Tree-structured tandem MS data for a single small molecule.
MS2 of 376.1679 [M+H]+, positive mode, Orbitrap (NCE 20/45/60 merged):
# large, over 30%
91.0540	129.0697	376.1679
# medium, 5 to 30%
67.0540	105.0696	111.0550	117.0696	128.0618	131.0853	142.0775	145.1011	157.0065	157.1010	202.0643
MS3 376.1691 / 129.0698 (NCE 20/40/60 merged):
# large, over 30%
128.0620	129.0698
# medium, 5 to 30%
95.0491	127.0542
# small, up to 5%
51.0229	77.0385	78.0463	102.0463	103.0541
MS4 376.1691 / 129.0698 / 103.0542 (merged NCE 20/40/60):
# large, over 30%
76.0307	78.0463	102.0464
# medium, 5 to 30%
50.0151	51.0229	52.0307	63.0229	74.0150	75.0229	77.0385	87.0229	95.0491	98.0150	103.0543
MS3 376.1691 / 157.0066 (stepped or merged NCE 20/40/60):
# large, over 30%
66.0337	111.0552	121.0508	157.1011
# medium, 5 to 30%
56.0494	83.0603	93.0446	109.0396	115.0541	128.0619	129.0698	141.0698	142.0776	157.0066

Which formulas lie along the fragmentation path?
C19H26N3O3S+, minus C9H17N3O3S gives C10H9+, minus C2H2 gives C8H7+
C19H26N3O3S+, minus C14H21NO gives C5H5N2O2S+
Neutral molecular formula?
C19H25N3O3S
Molecular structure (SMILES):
CN(C)S(=O)(=O)c1ccc(NCC2(c3ccccc3)CCOCC2)nc1
